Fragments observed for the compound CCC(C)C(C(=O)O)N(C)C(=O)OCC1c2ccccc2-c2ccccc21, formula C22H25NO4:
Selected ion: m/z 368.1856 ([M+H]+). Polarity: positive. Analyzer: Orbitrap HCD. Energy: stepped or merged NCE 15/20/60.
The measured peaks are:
mz|INTENSITY
179.0856|100
146.1174|72
178.0779|51
100.1118|37
69.0696|6
144.1018|5
88.0390|4
44.0493|4
